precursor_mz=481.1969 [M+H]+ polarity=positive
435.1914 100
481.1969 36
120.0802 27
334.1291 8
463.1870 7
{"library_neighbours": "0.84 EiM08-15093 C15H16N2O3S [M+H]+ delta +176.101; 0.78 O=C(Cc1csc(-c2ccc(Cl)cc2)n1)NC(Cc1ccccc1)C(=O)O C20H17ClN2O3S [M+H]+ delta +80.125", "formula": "C26H28N2O7", "fragments": "435.1914 C25H27N2O5+; 334.1291 C17H20NO6+; 120.0802 C8H10N+", "groups": "carboxylic acid; amide; ketone; benzene ring; piperidine", "smiles": "CC(=O)N1CCC2(CC1)CC(=O)c1ccc(OCC(=O)NC(Cc3ccccc3)C(=O)O)cc1O2", "instrument": "Orbitrap ID-X", "collision_energy": "NCE 20"}
